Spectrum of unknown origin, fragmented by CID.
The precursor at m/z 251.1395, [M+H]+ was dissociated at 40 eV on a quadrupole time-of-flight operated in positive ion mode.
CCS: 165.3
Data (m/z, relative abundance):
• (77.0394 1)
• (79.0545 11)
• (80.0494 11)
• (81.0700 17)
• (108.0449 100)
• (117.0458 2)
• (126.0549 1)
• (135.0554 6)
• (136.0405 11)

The [M+H]+ assignment implies a neutral mass of 251.1395 - 1.0073 = 250.1322 Da.
Searched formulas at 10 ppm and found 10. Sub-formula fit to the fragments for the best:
C13H18N2O3 +1.9 ppm, 100%
C7H19N6O2P +6.0 ppm, 29%
C11H15FN6 -8.0 ppm, 92%
For C13H18N2O3, m/z 136.0405 corresponds to C7H6NO2+; C11H15FN6 offers no such fragment.
best_formula=C13H18N2O3 ppm_error=+1.9 rdbe=6
Fragment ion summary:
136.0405 C7H6NO2+, loss of C6H13NO
108.0449 C6H6NO+, loss of C7H13NO2
81.0700 C6H9+, loss of C7H10N2O3
80.0494 C5H6N+, loss of C8H13NO3
79.0545 C6H7+, loss of C7H12N2O3
Proposed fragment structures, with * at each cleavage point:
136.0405 *C(=O)c1cc(C)cc(O)n1
108.0449 *c1cc(C)cc(O)n1
81.0700 *C1CC(*)C1(C)C
79.0545 *C1CC(*)C1(C)C
So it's Cc1cc(O)nc(C(=O)NC2CC(O)C2(C)C)c1, which fits C13H18N2O3.
Why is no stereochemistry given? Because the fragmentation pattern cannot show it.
